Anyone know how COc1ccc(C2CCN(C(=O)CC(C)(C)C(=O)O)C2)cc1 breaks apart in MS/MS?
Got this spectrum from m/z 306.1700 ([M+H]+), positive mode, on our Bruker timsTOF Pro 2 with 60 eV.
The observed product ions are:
No.,m/z,INTENSITY
1,77.0394,0.20
2,91.0551,0.81
3,103.0550,0.26
4,105.0707,0.19
5,107.0497,0.20
6,121.0654,1.00
7,128.0625,0.31
8,129.0700,0.26
9,131.0497,0.55
10,145.0652,0.16
11,146.0732,0.68
12,161.0960,0.20
CCS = 176.3
